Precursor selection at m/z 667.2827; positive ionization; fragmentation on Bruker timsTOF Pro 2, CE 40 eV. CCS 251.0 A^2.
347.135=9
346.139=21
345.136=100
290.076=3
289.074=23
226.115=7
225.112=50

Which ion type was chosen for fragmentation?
[2M+Na]+
What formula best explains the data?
C15H22N4O2S
